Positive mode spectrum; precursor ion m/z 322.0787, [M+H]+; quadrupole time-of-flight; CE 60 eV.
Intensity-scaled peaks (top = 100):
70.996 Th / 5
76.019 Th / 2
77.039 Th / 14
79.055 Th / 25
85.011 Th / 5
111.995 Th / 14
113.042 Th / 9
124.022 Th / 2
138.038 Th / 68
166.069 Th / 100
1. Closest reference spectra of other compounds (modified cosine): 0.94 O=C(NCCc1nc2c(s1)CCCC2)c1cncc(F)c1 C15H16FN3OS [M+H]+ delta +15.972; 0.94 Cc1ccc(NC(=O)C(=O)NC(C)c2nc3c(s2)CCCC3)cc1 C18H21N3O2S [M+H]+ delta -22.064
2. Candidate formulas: C13H21ClNO2PS (-1.5 ppm), C15H16ClN3OS (+3.6 ppm), C11H22Cl2FNO2S (-5.6 ppm), C10H13F6N3S (-6.3 ppm); 75 CHNOPSFCl formulas within 10 ppm
3. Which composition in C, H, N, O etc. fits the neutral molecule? C15H16ClN3OS
4. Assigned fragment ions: 166.069 C9H12NS+, 138.038 C7H8NS+, 111.995 C5H3ClN+
5. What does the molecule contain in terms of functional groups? amide; pyridine; thiazole; aryl chloride
6. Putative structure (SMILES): n1cc(Cl)ccc1C(=O)NCCc1nc2c(s1)CCCC2
